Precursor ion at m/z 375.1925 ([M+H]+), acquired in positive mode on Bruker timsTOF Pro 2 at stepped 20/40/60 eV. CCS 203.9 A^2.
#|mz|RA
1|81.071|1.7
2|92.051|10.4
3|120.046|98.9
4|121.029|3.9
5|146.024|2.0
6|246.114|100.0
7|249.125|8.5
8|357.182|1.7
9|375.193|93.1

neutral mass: 374.1842
candidate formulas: C20H32ClFOS (+1.6 ppm), C20H26N2O5 (+2.8 ppm), C17H28ClFN4O2 (-8.7 ppm), C16H27F5N2S (+9.9 ppm); 74 CHNOPSFCl formulas within 10 ppm
formula: C20H26N2O5
fragments: 246.114 C14H16NO3+; 120.046 C7H6NO+; 92.051 C6H6N+
groups: carboxylic acid; amide; benzene ring; piperidine
smiles: c1cc(NC(=O)C2CCOC(C)C2)ccc1C(=O)N1CCC(C(=O)O)CC1
name: 1-[4-(2-methyloxane-4-amido)benzoyl]piperidine-4-carboxylic acid
